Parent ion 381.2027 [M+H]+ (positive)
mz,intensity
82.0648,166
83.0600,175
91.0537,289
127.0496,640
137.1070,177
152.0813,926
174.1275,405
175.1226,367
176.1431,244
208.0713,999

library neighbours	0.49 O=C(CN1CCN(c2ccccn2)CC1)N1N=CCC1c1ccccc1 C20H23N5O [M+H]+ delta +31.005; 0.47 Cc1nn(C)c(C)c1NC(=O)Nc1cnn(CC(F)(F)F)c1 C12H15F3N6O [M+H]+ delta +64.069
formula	C20H24N6O2
fragments	176.1431 C12H18N+; 174.1275 C12H16N+; 91.0537 C7H7+; 82.0648 C5H8N+
diagnostic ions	91.0537 = benzyl/tropylium
smiles	C(=O)(c1nnn(Cc2nnc(C)o2)c1C)N1CCC(Cc2ccccc2)CC1
instrument	Orbitrap ID-X
collision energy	NCE 45%
